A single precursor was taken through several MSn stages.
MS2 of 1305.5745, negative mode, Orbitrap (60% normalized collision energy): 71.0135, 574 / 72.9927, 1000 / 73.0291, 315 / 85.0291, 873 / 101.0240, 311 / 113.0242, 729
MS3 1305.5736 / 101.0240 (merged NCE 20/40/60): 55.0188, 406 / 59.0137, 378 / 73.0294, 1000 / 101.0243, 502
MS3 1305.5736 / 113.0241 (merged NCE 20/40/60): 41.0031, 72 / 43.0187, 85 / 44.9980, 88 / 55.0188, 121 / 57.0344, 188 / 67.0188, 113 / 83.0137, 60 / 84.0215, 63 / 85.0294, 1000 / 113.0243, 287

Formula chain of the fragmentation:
C61H93O30-, minus C57H88O27 gives C4H5O3-
C61H93O30-, minus C56H88O27 gives C5H5O3-
{"adduct": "[M-H]-", "formula": "C61H94O30", "name": "Herniariasaponin 7", "smiles": "CC(=O)OC1C(C)OC(OC(=O)C23CCC(C)(C)CC2C2=CCC4C5(C)CC(O)C(OC6OC(C(=O)O)C(O)C(O)C6O)C(C)(C(=O)O)C5CCC4(C)C2(C)CC3)C(OC2OC(C)C(O)C(OC3OC(CO)C(O)C(O)C3O)C2O)C1OC1OCC(O)(CO)C1O"}
